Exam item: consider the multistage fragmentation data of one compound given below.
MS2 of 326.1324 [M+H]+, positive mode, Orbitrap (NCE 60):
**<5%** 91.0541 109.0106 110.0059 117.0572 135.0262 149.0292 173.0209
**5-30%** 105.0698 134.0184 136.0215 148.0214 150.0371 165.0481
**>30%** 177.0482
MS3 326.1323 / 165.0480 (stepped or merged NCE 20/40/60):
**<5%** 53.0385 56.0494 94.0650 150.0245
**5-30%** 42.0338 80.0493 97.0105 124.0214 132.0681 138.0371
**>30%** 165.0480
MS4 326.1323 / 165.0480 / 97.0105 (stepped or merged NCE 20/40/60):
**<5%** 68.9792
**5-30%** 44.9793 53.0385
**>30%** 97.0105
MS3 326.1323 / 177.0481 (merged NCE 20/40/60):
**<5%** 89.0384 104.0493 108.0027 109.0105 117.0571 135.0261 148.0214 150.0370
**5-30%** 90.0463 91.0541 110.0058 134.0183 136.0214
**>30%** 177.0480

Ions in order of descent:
C18H20N3OS+, minus C10H11NO gives C8H9N2S+
C18H20N3OS+, minus C9H11NO gives C9H9N2S+
Question: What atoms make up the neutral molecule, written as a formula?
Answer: C18H19N3OS
Question: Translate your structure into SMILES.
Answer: Cn1nc(-c2cccs2)cc1CNC(=O)CCc1ccccc1
